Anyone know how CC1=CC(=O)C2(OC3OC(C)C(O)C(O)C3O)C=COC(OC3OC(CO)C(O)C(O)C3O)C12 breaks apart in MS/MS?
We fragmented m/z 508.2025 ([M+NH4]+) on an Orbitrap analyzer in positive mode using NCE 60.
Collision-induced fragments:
strong (>30%): 71.0489 81.0696 85.0281 109.0646 137.0597
medium (5-30%): 57.0333 79.0540 83.0489 91.0540 95.0489 119.0490 147.0440 165.0548
weak (<5%): 55.0540 67.0540 69.0333 75.0438 93.0696 97.0282 111.0439
